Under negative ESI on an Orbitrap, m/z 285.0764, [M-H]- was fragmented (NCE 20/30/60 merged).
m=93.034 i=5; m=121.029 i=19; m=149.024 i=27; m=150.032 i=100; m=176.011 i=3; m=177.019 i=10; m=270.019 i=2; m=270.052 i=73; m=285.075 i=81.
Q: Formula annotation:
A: C16H14O5
Q: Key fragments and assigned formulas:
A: 270.052 C15H10O5-, 150.032 C8H6O3-, 149.024 C8H5O3-
Q: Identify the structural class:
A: Phenylpropanoids and polyketides > Linear 1,3-diarylpropanoids > Chalcones and dihydrochalcones
Q: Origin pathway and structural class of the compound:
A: Shikimates and Phenylpropanoids; Flavonoids
Q: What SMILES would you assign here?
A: COc1c(C=CC(=O)c2ccc(O)cc2)ccc(O)c1O
Q: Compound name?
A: Licochalcone B
Q: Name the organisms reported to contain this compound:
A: Glycyrrhiza inflata, Glycyrrhiza uralensis, Glycyrrhiza glabra, Glycyrrhiza aspera
